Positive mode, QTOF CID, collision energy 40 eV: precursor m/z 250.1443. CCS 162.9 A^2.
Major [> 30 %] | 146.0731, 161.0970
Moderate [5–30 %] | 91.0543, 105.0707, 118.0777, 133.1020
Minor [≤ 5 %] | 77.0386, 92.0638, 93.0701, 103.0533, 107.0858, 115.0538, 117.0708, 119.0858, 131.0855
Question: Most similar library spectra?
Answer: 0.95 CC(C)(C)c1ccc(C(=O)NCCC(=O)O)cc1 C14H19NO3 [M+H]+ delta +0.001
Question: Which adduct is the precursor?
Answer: [M+H]+
Question: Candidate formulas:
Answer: C14H19NO3 (+2.1 ppm), C9H20ClN5O (+5.6 ppm), C8H20N5O2P (+6.3 ppm); 8 CHNOPSFCl formulas within 10 ppm
Question: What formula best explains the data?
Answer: C14H19NO3
Question: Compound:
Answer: 2-[(4-tert-butylphenyl)formamido]propanoic acid
Question: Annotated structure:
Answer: CC(NC(=O)c1ccc(C(C)(C)C)cc1)C(=O)O
